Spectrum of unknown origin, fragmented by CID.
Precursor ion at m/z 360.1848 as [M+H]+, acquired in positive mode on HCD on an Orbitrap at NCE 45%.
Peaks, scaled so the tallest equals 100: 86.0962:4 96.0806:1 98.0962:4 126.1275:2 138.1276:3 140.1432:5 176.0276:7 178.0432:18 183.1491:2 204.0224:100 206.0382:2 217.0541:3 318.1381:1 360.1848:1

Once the [M+H]+ adduct is accounted for, M = 360.1848 - 1.0073 = 359.1775 Da.
Of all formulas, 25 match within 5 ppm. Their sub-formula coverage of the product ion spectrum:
C17H27ClFN3O2 -0.2 ppm, 100%
C16H27FN3O3P +0.3 ppm, 100%
C18H25N5OS -1.3 ppm, 100%
C12H24F3N5O4 -1.4 ppm, 100%
C13H28F2N3O4P -2.9 ppm, 100%
C12H24F3N5O4 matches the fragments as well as C18H25N5OS; still, the formula is C18H25N5OS (-1.3 ppm, RDBE 9).
MS2 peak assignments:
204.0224 C9H6N3OS+, loss of C9H20N2
178.0432 C8H8N3S+, loss of C10H18N2O
176.0276 C8H6N3S+, loss of C10H20N2O
140.1432 C9H18N+, loss of C9H8N4OS
98.0962 C6H12N+, loss of C12H14N4OS
86.0962 C5H12N+, loss of C13H14N4OS
Explained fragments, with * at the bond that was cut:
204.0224 *C(=O)c1sc(-c2ncccn2)nc1C
178.0432 *c1sc(-c2ncccn2)nc1C
176.0276 *c1sc(-c2ncccn2)nc1C
140.1432 *CC1CCCN(C(C)C)C1
With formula C18H25N5OS, the structure that explains the spectrum is Cc1nc(-c2ncccn2)sc1C(=O)NCC1CCCN(C(C)C)C1.
